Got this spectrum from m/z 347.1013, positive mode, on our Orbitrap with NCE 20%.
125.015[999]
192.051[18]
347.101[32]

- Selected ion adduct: [M+H]+
- Formulas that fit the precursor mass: C11H20ClFN2O7 (-0.8 ppm), C15H15ClN6O2 (-1.4 ppm), C8H14F4N8OS (-2.1 ppm), C18H13F3N2O2 (+3.2 ppm); 54 CHNOPSFCl formulas within 5 ppm
- So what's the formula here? C15H15ClN6O2
- What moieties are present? amide; benzene ring; aryl chloride
- Top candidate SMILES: CN(Cc1ccc(Cl)cc1)C(=O)CCc1nc(-c2ncn[nH]2)no1
